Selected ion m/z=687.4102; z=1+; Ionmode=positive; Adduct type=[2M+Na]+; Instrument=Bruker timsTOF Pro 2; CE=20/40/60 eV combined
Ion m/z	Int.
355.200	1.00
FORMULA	C19H28N2O3
RDBE	7
